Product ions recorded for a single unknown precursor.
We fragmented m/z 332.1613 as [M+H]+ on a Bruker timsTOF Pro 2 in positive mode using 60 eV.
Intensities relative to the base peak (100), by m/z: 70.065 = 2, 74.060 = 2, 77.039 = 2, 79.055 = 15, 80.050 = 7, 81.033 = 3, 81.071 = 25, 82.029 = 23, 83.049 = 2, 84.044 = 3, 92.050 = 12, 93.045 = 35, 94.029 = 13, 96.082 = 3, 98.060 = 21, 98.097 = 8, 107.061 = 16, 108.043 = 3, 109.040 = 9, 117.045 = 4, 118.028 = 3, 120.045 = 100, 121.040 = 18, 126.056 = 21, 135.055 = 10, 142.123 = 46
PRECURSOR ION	C17H22N3O4+
FRAGMENTS	142.123 C8H16NO+, 120.045 C7H6NO+, 93.045 C5H5N2+, 82.029 C4H4NO+, 81.071 C6H9+
FORMULA	C17H21N3O4
RDBE	9
NAME	3-[3-(furan-2-yl)-1,2,4-oxadiazol-5-yl]-1-(octahydro-2H-1,4-benzoxazin-4-yl)propan-1-one
SMILES	O=C(CCc1nc(-c2ccco2)no1)N1CCOC2CCCCC21
